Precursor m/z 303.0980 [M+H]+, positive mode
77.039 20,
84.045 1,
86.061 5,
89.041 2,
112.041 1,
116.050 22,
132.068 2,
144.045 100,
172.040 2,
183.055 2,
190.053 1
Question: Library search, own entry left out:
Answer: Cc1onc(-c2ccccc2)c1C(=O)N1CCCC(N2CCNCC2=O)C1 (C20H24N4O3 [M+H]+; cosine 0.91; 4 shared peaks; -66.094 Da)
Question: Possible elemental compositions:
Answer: C14H20FO2PS (+0.5 ppm), C15H14N2O5 (+1.5 ppm), C8H11F5N6O (-2.4 ppm); 52 CHNOPSFCl formulas within 10 ppm
Question: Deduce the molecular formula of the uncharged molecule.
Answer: C15H14N2O5
Question: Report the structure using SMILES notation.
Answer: O=C(O)C1CN(C(=O)c2cc(-c3ccccc3)no2)CCO1
Question: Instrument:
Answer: Bruker timsTOF Pro 2
Question: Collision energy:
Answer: 40 eV
Question: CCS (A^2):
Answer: 169.7
